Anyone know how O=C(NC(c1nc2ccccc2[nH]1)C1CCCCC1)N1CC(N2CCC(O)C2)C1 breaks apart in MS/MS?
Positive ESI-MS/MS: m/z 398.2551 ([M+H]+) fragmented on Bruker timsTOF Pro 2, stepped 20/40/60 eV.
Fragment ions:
Mz = [100.0760, 114.0915, 131.0607, 132.0685, 143.1183, 213.1390, 256.1449, 398.2554];
int = [14.4, 5.0, 14.2, 31.9, 61.6, 93.6, 100.0, 8.7];
assignment = ["C5H10NO+", "C6H12NO+", "C8H7N2+", "C8H8N2+", "C7H15N2O+", "C14H17N2+", "C15H18N3O+", "C22H32N5O2+"]
Collision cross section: 206.1
